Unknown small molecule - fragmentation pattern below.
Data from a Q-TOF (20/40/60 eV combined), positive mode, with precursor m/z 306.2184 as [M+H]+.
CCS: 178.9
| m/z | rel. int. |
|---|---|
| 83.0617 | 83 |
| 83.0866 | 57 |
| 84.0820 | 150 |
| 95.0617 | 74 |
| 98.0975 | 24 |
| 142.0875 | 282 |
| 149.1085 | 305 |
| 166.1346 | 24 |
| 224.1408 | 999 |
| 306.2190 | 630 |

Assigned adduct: [M+H]+. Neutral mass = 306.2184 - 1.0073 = 305.2111 Da.
Exam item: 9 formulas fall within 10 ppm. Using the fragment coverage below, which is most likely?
C10H27N9S +0.4 ppm, 85%
C17H27N3O2 +2.6 ppm, 100%
C15H32NO3P -2.8 ppm, 96%
C10H24FN9O +7.7 ppm, 85%
The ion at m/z 83.0617 discriminates the candidates: C17H27N3O2 gives C4H7N2+, while C15H32NO3P offers no subformula.
Fragments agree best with C17H27N3O2, which has 6 rings plus double bonds and a +2.6 ppm error.
With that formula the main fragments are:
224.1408 C11H18N3O2+, loss of C6H10
149.1085 C9H13N2+, loss of C8H15NO2
142.0875 C7H12NO2+, loss of C10H16N2
95.0617 C5H7N2+, loss of C12H21NO2
84.0820 C5H10N+, loss of C12H18N2O2; tetrahydropyridinium (piperidine type)
83.0866 C6H11+, loss of C11H17N3O2
83.0617 C4H7N2+, loss of C13H21NO2
It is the C17H27N3O2 compound drawn as Cn1nccc1C1CCCCN1C(=O)COC1CCCCC1.
